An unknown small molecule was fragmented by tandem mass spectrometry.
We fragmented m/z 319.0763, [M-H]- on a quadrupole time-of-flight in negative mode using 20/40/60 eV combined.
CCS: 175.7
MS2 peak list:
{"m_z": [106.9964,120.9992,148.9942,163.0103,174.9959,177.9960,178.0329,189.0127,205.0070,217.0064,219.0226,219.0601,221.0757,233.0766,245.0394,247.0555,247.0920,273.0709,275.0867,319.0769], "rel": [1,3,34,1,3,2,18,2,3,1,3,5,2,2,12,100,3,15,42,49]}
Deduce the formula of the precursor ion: C15H15N2O4S-. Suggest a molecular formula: C15H16N2O4S. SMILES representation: C1CC(=O)Nc2cc(C(=O)N3CCCC3C(=O)O)ccc2S1.
